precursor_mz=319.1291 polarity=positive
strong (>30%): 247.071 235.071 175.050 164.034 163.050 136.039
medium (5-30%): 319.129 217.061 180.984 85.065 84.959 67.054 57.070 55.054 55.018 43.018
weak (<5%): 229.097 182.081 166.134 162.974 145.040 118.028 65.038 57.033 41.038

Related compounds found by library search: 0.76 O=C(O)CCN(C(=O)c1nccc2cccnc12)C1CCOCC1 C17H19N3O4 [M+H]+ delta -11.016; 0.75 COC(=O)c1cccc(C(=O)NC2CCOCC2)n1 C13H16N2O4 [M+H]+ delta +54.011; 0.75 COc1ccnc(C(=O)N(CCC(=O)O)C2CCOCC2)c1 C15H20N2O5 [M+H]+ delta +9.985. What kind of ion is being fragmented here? [M+H]+. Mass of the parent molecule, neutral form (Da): 318.1216. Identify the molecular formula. C16H18N2O5. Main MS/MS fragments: 247.071 C12H11N2O4+, 235.071 C11H11N2O4+, 175.050 C9H7N2O2+, 163.050 C8H7N2O2+, 136.039 C7H6NO2+. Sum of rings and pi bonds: 9. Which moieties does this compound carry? carboxylic acid; amide; pyridine; furan. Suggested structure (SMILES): O=C(O)CCN(C(=O)c1nccc2occc12)C1CCOCC1. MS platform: Orbitrap ID-X. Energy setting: stepped or merged NCE 20/30/60.
